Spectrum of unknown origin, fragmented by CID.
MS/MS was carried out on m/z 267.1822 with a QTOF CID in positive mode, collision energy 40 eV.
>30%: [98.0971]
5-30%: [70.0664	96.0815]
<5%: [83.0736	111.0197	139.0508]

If [M+H]+ is correct, the neutral compound is 267.1822 - 1.0073 = 266.1749 Da.
Searched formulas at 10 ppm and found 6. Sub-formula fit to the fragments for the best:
C10H23FN4O3 -1.9 ppm, 96%
C13H22N4O2 +2.4 ppm, 100%
C11H27N2O3P -3.8 ppm, 92%
C8H23ClN8 +5.6 ppm, 94%
C12H26O6 +7.5 ppm, 0%
Assigned: C13H22N4O2; ppm error +2.4; rings + double bonds 5.
Major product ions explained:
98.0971 C6H12N+, loss of C7H11N3O2
96.0815 C6H10N+, loss of C7H13N3O2
70.0664 C4H8N+, loss of C9H15N3O2
Suggested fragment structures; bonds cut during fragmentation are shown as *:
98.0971 *C1CCCN(C)C1
96.0815 *C1CCCN(C)C1
It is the C13H22N4O2 compound drawn as CN1CCCC(N(C)C(=O)c2cc(OCC)[nH]n2)C1.
